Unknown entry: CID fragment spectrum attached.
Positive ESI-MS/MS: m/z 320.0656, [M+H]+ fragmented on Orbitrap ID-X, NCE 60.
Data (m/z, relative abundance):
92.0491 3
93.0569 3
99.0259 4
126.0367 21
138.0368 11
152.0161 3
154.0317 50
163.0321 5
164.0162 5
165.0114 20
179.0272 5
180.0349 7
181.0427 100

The [M+H]+ assignment implies a neutral mass of 320.0656 - 1.0073 = 319.0583 Da.
Mass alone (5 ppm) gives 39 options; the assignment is C15H11F2N3OS, error -2.4 ppm, RDBE 11.
Fragment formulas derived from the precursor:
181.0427 C8H9N2OS+, loss of C7H3F2N
180.0349 C8H8N2OS+, loss of C7H4F2N
179.0272 C8H7N2OS+, loss of C7H5F2N
165.0114 C7H5N2OS+, loss of C8H7F2N
163.0321 C8H7N2S+, loss of C7H5F2NO
Fragment-to-structure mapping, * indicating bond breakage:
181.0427 *n1cnc2sc(C)c(C)c2c1=O
180.0349 *n1cnc2sc(C)c(C)c2c1=O
179.0272 *n1cnc2sc(C)c(C)c2c1=O
The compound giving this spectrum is 3-[(2,6-difluorobenzylidene)amino]-5,6-dimethylthieno[2,3-d]pyrimidin-4(3H)-one, C15H11F2N3OS, SMILES c1(C)c(C)sc2ncn(N=Cc3c(F)cccc3F)c(=O)c12.
